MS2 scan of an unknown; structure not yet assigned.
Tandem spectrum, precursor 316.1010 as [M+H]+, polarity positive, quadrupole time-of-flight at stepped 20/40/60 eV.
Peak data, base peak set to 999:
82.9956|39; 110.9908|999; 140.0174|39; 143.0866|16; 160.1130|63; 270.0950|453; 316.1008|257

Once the [M+H]+ adduct is accounted for, M = 316.1010 - 1.0073 = 315.0937 Da.
Accurate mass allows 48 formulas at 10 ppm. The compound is C17H17NO3S (+2.6 ppm, 10 rings plus double bonds).
Working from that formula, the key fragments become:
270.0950 C16H16NOS+, loss of formic acid (or H2O + CO) (CH2O2)
160.1130 C11H14N+, loss of C6H4O3S
140.0174 C6H6NOS+, loss of C11H12O2
110.9908 C5H3OS+, loss of C12H15NO2
82.9956 C4H3S+, loss of C13H15NO3
The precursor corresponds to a C17H17NO3S species with structure C1CC(C(=O)O)(c2ccccc2)CCN1C(=O)c1cccs1.
